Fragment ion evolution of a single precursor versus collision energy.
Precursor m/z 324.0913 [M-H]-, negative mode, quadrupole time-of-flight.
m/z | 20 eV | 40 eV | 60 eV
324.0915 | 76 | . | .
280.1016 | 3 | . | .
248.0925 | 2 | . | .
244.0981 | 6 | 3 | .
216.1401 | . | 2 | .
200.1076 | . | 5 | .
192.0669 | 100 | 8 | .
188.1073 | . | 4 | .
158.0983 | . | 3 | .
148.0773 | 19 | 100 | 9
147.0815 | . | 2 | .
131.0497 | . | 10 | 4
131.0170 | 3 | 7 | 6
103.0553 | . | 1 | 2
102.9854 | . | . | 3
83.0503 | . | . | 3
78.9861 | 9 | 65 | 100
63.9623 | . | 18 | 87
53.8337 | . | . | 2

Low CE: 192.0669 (C10H10NO3-) most intense. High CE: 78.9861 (CH3O2S-) most intense.
{"formula": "C15H19NO5S", "smiles": "CC1(NC(=O)CCc2ccc(C(=O)O)cc2)CCS(=O)(=O)C1"}
